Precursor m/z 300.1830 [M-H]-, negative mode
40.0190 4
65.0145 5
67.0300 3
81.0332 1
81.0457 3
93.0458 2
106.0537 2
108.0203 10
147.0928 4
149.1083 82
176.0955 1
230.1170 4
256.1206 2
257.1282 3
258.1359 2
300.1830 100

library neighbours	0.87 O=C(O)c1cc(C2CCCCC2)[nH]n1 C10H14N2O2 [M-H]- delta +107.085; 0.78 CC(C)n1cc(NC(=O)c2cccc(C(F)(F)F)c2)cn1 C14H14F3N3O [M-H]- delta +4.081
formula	C16H23N5O
precursor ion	C16H22N5O-
fragments	149.1083 C9H13N2-; 108.0203 C4H2N3O-; 65.0145 C3HN2-
smiles	CC(C)n1cc(NC(=O)c2cc(C3CCCCC3)[nH]n2)cn1
instrument	Orbitrap ID-X, MSn scans merged into one pseudo-MS2
collision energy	stepped or merged NCE 20/40/45/60
